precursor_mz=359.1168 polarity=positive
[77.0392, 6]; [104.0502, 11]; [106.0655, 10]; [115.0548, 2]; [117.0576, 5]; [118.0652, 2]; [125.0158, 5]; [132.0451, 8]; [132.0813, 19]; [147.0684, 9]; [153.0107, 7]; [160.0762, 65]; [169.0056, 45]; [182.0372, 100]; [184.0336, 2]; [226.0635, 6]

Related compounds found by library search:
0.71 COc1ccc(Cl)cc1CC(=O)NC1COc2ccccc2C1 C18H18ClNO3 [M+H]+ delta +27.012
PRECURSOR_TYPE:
[M+H]+
Monoisotopic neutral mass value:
358.1084
Formula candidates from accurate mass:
C19H19ClN2O3 (+3.1 ppm), C15H20F5O2P (-7.2 ppm), C18H16F2N4S (+8.8 ppm); 105 CHNOPSFCl formulas within 10 ppm
Neutral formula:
C19H19ClN2O3
Major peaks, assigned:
182.0372 C9H9ClNO+; 169.0056 C8H6ClO2+; 160.0762 C10H10NO+
Name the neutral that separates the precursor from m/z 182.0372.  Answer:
C10H11NO2
Which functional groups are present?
carboxylic acid; lactam; tertiary amine; benzene ring; aryl chloride
Structure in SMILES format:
CN(Cc1c(Cl)cccc1C(=O)O)C1CCN(c2ccccc2)C1=O
MS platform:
Bruker timsTOF Pro 2
Collision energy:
40 eV
Collision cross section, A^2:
182.0
